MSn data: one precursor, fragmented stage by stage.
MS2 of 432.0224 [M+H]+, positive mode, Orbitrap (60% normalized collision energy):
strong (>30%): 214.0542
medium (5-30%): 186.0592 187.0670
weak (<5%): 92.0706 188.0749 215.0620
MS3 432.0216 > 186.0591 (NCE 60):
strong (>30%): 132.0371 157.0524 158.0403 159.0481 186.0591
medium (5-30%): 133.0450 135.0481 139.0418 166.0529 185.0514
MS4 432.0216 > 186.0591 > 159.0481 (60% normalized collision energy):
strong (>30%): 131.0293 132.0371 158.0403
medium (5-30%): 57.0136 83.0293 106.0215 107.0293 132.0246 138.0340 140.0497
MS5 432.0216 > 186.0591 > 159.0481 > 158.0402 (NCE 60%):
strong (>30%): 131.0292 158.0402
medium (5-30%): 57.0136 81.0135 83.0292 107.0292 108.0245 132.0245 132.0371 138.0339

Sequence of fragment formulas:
C15H16FIN3O3+ -(C4H9INO3)-> C11H7FN2+ -(CHN)-> C10H6FN+ -(H)-> C10H5FN+
{"formula": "C15H15FIN3O3", "name": "Pimasertib", "smiles": "O=C(NCC(O)CO)c1ccncc1Nc1ccc(I)cc1F"}
